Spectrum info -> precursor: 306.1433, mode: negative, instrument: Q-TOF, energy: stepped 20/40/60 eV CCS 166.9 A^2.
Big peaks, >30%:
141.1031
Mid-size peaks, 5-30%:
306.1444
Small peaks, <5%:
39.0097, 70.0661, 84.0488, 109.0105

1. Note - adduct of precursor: [M-H]-
2. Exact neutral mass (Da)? 307.1508
3. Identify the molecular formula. C13H20F3N3O2
4. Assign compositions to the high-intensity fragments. 141.1031 C7H13N2O-
5. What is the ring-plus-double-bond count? 4
6. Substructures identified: amide, urea, trifluoromethyl
7. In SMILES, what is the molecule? CC(=O)N1CCCN(C(=O)NCC2(C(F)(F)F)CC2)CC1
